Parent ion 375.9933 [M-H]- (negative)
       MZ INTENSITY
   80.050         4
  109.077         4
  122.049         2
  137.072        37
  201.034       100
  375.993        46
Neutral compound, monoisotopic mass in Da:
377.0004
Which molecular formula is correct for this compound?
C13H13Cl2N3O4S
SMILES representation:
C(=O)(NC)c1cc(S(=O)(=O)Nc2cc(Cl)c(Cl)cc2O)cn1C
MS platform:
Bruker timsTOF Pro 2
Energy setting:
20/40/60 eV combined
CCS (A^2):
170.1
